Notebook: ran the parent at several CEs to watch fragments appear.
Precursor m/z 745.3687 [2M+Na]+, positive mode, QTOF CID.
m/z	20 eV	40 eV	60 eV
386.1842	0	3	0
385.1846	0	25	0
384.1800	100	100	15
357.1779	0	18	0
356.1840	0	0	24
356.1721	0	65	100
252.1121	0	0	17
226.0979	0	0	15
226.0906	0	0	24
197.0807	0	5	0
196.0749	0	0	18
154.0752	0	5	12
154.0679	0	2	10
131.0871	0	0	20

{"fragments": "384.1800 C21H23N5NaO+, 356.1840 C20H23N5Na+, 131.0871 C10H11+", "formula": "C21H23N5O", "smiles": "Cc1ccc(Cc2nnn(CC(=O)NC(c3ccccc3)C3CC3)n2)cc1"}
